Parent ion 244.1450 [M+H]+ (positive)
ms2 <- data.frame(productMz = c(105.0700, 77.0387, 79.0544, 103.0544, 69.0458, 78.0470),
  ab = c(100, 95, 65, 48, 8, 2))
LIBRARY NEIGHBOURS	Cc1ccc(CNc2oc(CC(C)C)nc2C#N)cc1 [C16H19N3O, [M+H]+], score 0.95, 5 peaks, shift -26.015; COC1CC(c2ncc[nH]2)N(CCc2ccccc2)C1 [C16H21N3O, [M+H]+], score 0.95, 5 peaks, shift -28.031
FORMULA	C14H17N3O
DIAGNOSTIC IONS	77.0387 = phenyl
NAME	N-[(3-methylphenyl)methyl]-3-(1H-pyrazol-1-yl)propanamide
SMILES	Cc1cccc(CNC(=O)CCn2cccn2)c1
INSTRUMENT	Bruker timsTOF Pro 2
COLLISION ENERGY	60 eV
CCS	161.3
